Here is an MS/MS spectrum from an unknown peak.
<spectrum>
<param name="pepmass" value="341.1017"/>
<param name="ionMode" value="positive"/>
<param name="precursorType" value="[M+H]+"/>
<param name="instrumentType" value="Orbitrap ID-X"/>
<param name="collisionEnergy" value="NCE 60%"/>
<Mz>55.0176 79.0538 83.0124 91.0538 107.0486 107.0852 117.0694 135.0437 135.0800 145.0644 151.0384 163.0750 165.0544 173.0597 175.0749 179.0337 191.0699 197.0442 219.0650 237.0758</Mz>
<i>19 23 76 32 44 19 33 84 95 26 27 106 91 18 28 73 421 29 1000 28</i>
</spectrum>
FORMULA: C19H16O6
CLASS: Homoisoflavonoids
NAME: Methylophiopogonone A
SMILES: Cc1c(O)c(C)c2occ(Cc3ccc4c(c3)OCO4)c(=O)c2c1O
